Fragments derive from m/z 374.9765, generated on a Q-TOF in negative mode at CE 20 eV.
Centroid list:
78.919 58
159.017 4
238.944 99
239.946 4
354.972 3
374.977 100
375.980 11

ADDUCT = [M-H]-
FORMULA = C14H9BrF4N2O
SMILES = O=C(Cc1ccccc1F)Nc1ncc(C(F)(F)F)cc1Br
